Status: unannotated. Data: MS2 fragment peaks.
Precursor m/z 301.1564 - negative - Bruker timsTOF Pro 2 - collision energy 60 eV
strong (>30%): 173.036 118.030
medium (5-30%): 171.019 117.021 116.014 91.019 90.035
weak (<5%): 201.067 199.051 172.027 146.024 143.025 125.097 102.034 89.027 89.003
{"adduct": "[M-H]-", "neutral_mass": "302.1630", "precursor_ion": "C17H21N2O3-", "formula": "C17H22N2O3", "rdbe": "8", "smiles": "N#Cc1cc(O)cc(C(=O)NCC(CO)C2CCCCC2)c1"}
